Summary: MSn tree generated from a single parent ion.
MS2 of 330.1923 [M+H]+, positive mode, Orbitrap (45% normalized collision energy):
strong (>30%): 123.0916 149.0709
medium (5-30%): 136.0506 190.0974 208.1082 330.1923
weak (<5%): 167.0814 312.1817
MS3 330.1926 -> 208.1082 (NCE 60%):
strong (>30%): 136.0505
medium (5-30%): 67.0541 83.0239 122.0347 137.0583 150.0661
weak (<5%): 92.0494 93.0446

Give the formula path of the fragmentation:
C17H24N5O2+ -(C7H10N2)-> C10H14N3O2+
- Write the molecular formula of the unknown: C17H23N5O2
- Which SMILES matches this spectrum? Cn1nc(C2CCCOC2)cc1NC(=O)c1cnc2n1CCCC2
